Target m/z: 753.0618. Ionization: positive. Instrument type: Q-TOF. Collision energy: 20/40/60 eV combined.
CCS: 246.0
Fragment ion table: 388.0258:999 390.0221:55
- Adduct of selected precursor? [2M+Na]+
- From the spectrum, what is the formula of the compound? C14H14F3NO3S2
